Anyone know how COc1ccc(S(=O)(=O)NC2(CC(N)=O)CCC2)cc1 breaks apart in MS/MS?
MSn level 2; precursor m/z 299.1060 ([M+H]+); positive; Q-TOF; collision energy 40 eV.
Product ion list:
strong (>30%): 107.049 [C7H7O+] 171.012 [C7H7O3S+] 112.076 [C6H10NO+] 123.045 77.039 [C6H5+]
medium (5-30%): 69.070 [C5H9+] 92.026 [C6H4O+] 70.065 [C4H8N+] 135.055 95.049 [C6H7O+]
weak (<5%): 79.055 [C6H7+] 173.005 173.010 95.054
Ion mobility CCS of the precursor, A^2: 164.7
